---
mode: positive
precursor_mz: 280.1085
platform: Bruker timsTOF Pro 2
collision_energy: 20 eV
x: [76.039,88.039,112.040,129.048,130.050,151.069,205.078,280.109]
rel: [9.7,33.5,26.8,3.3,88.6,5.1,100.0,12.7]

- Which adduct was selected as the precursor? [M+H]+
- Which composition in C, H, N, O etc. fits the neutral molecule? C13H14FN3O3
- SMILES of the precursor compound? Cc1ccc(-c2noc(CCNC(=O)CO)n2)cc1F
